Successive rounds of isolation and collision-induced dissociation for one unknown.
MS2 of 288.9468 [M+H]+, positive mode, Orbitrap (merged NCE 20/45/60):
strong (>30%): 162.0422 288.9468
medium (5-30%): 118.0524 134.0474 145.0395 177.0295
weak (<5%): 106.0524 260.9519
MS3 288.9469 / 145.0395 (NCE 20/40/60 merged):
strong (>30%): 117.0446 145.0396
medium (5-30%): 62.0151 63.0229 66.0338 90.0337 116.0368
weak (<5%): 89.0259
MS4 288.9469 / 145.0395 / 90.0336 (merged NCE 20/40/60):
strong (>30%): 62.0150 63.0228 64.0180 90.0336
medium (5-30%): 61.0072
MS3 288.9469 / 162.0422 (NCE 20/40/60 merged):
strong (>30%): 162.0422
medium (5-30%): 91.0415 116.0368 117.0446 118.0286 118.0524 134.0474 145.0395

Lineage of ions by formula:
C8H6IN2O2+, minus HIO gives C8H5N2O+, minus C2HNO gives C6H4N+
C8H6IN2O2+, minus I gives C8H6N2O2+
State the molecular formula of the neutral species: C8H5IN2O2. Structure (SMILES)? O=C(O)c1cnc2c(I)c[nH]c2c1.
